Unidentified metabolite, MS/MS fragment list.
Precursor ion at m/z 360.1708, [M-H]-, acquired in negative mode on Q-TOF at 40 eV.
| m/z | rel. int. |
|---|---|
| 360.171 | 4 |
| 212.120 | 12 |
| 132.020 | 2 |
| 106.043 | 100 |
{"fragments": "212.120 C13H14N3-", "formula": "C22H23N3O2", "groups": "amide, methoxy, benzene ring, pyrazole", "smiles": "O=C(Cc1ccc(OC)cc1)Nc1c(C)c(C2CC2)nn1-c1ccccc1"}
